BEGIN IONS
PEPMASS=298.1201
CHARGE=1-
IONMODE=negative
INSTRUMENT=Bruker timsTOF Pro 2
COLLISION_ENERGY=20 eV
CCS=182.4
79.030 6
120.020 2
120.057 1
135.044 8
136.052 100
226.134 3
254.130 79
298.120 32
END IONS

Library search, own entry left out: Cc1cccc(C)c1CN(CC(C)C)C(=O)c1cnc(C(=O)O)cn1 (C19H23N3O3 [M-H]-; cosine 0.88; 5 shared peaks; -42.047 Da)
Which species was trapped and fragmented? [M-H]-
Exact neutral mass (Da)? 299.1270
Which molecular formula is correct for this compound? C16H17N3O3
Annotate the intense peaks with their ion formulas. 254.130 C15H16N3O-, 136.052 C6H6N3O-, 79.030 C4H3N2-
Connectivity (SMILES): n1cc(C(=O)O)ncc1C(=O)N(C)Cc1cc(C)ccc1C
